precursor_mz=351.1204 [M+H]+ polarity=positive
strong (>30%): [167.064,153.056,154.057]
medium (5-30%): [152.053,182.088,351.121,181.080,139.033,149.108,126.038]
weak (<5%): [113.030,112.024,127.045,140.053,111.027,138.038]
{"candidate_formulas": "C9H15F5N6O3 (+1.6 ppm), C17H22N2O2S2 (+2.4 ppm), C9H24ClN4O6P (+2.6 ppm), C22H16F2O2 (+3.7 ppm), C9H18F4N6O2S (-4.8 ppm); 101 CHNOPSFCl formulas within 10 ppm", "formula": "C17H22N2O2S2", "smiles": "CCc1cccc(S(=O)(=O)N(C)C2CCCc3nc(C)sc32)c1", "instrument": "Bruker timsTOF Pro 2", "collision_energy": "40 eV", "ccs": "184.1"}
